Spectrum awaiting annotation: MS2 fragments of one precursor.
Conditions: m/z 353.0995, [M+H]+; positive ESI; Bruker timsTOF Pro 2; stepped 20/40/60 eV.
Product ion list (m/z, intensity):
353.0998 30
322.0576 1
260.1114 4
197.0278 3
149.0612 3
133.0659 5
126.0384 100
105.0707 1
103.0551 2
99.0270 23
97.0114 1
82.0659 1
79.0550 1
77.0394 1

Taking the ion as [M+H]+, the neutral mass is 353.0995 - 1.0073 = 352.0922 Da.
Note: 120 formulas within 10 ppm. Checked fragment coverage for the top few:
C9H17F4N4O4P -0.4 ppm, 100%
C8H13F5N6O4 +1.1 ppm, 100%
C16H20N2O3S2 +2.0 ppm, 100%
Fragment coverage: C16H20N2O3S2 equals C8H13F5N6O4. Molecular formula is C16H20N2O3S2 (+2.0 ppm, RDBE 8).
Peak-by-peak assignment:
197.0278 C9H9O3S+, loss of C7H12N2S
133.0659 C9H9O+, loss of C7H12N2O2S2
126.0384 C6H8NS+, loss of C10H13NO3S
So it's CCc1cnc(CN(C)S(=O)(=O)c2ccc3c(c2)CC(C)O3)s1, which fits C16H20N2O3S2.
